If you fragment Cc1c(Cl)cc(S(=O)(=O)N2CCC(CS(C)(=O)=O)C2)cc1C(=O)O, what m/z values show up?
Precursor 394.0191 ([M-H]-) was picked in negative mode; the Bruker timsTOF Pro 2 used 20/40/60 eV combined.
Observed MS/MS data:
[63.963, 3%] [O2S-]
[78.987, 21%] [CH3O2S-]
[118.009, 5%] [C4H6O2S-]
[125.016, 5%] [C7H6Cl-]
[133.033, 13%] [C5H9O2S-]
[187.970, 6%]
[188.979, 46%] [C7H6ClO2S-]
[203.989, 3%] [C7H7ClNO2S-]
[286.067, 2%]
[350.030, 100%] [C13H17ClNO4S2-]
[394.020, 61%] [C14H17ClNO6S2-]
